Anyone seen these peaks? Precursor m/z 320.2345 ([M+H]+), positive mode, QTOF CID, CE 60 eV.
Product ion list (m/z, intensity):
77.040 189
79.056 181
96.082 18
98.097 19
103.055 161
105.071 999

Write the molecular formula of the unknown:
C18H29N3O2
Suggested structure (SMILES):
Cc1ccc(CN2CCC(CNC(=O)NCC(C)O)CC2)cc1
Name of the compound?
3-[(2R)-2-hydroxypropyl]-1-({1-[(4-methylphenyl)methyl]piperidin-4-yl}methyl)urea
